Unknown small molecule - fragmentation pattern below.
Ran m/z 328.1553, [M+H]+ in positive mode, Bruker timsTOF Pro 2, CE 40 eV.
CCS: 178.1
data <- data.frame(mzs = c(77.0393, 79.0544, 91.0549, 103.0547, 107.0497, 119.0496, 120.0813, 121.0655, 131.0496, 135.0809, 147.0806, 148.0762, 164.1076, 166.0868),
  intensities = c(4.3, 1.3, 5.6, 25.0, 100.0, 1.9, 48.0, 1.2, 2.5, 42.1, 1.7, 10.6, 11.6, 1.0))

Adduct [M+H]+ -> M = 328.1553 - 1.0073 = 327.1480 Da
10 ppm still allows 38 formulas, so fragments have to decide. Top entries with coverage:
C16H22FNO5 -0.5 ppm, 100%
C12H21N7O2S +0.9 ppm, 100%
C19H21NO4 +3.0 ppm, 100%
Tied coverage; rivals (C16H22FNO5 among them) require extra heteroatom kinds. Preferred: C19H21NO4, +3.0 ppm, RDBE 10.
Peak-by-peak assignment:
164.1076 C10H14NO+, loss of C9H8O3
135.0809 C9H11O+, loss of C10H11NO3
120.0813 C8H10N+, loss of C11H12O4
107.0497 C7H7O+, loss of C12H15NO3; hydroxybenzyl
103.0547 C8H7+, loss of C11H15NO4
Here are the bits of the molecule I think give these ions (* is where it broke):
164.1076 *CC(=O)NCC(*)c1ccccc1
135.0809 *Cc1ccc(OCC)cc1
120.0813 *NCC(*)c1ccccc1
103.0547 *CC(*)c1ccccc1
Output: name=3-[2-(4-ethoxyphenyl)acetamido]-2-phenylpropanoic acid; formula=C19H21NO4; smiles=c1(OCC)ccc(CC(=O)NCC(C(=O)O)c2ccccc2)cc1
